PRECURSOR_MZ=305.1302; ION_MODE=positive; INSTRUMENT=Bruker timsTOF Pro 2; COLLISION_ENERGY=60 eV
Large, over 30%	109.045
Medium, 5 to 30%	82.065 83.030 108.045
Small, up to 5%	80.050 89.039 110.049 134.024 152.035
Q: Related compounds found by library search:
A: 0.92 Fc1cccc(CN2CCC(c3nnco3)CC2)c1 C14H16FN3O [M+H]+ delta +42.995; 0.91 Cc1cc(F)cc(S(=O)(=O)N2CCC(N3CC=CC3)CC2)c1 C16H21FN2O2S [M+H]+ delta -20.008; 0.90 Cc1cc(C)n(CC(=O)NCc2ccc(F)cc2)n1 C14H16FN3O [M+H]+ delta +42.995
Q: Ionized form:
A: [M+H]+
Q: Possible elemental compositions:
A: C16H17FN2O3 (+2.0 ppm), C14H22FO4P (-3.5 ppm), C19H16N2O2 (+5.7 ppm); 44 CHNOPSFCl formulas within 10 ppm
Q: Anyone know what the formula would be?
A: C16H17FN2O3
Q: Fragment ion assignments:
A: 152.035 C7H6NO3+; 134.024 C7H4NO2+; 109.045 C7H6F+; 108.045 C6H6NO+; 82.065 C5H8N+; 80.050 C5H6N+
Q: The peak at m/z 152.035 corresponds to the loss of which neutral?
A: C9H12FN
Q: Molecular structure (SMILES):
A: Cn1cc(C(N)=O)cc1C(=O)OCCCc1ccc(F)cc1
